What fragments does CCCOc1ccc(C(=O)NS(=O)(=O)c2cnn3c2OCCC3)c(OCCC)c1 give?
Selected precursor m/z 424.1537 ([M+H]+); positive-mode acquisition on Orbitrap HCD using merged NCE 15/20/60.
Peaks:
mass/charge	norm. int.
107.049	0.03
111.044	0.02
123.044	0.18
135.044	0.04
137.023	0.64
151.075	0.08
158.986	0.02
161.060	0.03
179.070	0.07
187.017	0.08
195.138	0.04
221.117	1.00
424.154	0.03
